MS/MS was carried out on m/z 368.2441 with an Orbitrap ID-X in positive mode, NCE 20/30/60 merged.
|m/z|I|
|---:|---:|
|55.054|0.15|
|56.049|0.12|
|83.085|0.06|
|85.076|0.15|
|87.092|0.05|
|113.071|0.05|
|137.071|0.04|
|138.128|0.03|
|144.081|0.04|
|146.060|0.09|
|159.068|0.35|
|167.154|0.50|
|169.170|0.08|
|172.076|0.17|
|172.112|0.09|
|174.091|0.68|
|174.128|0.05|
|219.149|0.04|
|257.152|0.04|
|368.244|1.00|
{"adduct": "[M+H]+", "formula": "C21H29N5O", "smiles": "CCc1ccc(-n2cc(C(=O)N3CCC(N4CCCCC4)CC3)nn2)cc1"}
